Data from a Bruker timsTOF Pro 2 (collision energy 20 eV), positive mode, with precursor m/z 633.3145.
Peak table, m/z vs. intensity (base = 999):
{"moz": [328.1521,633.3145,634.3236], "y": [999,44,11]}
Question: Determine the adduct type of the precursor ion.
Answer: [2M+Na]+
Question: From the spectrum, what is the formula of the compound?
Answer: C17H23NO4
Question: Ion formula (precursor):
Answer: C34H46N2NaO8+
Question: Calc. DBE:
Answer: 7
